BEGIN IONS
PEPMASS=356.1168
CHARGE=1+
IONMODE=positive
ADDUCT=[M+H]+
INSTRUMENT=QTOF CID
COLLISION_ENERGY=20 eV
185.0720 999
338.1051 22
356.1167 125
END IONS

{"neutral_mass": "355.1088", "candidate_formulas": "C19H18ClN3O2 (+2.2 ppm), C14H23F2NO3S2 (+2.2 ppm), C13H23Cl2N3O4 (+8.3 ppm); 84 CHNOPSFCl formulas within 10 ppm", "formula": "C19H18ClN3O2", "groups": "amide; methoxy; benzene ring; imidazole; aryl chloride", "smiles": "COc1cc(Cl)c(C)cc1NC(=O)c1nc(-c2ccccc2)[nH]c1C"}
